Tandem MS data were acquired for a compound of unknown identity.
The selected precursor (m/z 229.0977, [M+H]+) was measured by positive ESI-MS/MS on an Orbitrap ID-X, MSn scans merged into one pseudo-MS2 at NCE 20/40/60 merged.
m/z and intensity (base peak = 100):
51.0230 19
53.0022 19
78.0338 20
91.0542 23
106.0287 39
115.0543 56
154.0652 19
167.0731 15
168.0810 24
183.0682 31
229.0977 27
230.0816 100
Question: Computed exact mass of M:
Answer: 228.0899
Question: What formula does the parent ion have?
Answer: C13H13N2O2+
Question: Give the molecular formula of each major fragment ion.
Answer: 183.0682 C12H9NO+, 168.0810 C12H10N+, 106.0287 C6H4NO+
Question: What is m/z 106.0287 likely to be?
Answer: C6H4NO+
Question: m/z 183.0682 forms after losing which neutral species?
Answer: CH4NO
Question: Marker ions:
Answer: 91.0542 = benzyl/tropylium
Question: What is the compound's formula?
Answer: C13H12N2O2
Question: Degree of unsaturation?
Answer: 9
Question: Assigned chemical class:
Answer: Pyridines and derivatives / Pyridinecarboxylic acids and derivatives
Question: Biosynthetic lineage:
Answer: Alkaloids > Nicotinic acid alkaloids > Pyridine alkaloids
Question: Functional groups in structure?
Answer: amide; benzene ring; pyridine
Question: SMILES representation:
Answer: NC(=O)c1c[nH]c(Cc2ccccc2)cc1=O
Question: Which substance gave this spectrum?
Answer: Aspernigrin A
